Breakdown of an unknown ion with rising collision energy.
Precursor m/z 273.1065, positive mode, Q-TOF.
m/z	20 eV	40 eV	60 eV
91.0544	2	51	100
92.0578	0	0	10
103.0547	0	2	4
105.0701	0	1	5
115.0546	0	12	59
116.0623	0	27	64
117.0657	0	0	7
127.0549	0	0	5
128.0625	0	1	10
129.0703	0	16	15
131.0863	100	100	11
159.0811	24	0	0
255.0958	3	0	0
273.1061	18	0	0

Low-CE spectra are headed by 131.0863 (C10H11+); high-CE spectra are headed by 91.0544 (C7H7+).
Q: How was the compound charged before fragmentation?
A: [M+H]+
Q: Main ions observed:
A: 159.0811 C11H11O+; 131.0863 C10H11+; 129.0703 C10H9+; 116.0623 C9H8+; 115.0546 C9H7+; 91.0544 C7H7+
Q: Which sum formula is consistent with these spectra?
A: C15H16N2OS
Q: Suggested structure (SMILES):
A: Cc1cccc(C2(C(=O)NCc3nccs3)CC2)c1
